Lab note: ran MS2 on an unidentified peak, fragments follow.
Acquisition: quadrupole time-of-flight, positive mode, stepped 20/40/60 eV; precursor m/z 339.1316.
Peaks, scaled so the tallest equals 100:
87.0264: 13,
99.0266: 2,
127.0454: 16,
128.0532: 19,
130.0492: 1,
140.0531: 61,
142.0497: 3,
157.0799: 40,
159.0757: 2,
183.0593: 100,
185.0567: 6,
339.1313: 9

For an [M+H]+ ion, the uncharged species has mass 339.1316 - 1.0073 = 338.1243 Da.
Formula: C15H22N4OS2, +2.4 ppm, RDBE 7 (one of 69 candidates at 10 ppm).
Formulas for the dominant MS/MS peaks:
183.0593 C8H11N2OS+, loss of C7H12N2S
157.0799 C7H13N2S+, loss of C8H10N2OS
140.0531 C7H10NS+, loss of C8H13N3OS
128.0532 C6H10NS+, loss of C9H13N3OS
127.0454 C6H9NS+, loss of C9H14N3OS
Identity: 1-[2-(4,5-dimethyl-1,3-thiazol-2-yl)ethyl]-3-[2-(2,4-dimethyl-1,3-thiazol-5-yl)ethyl]urea, C15H22N4OS2, structure Cc1nc(C)c(CCNC(=O)NCCc2nc(C)c(C)s2)s1.
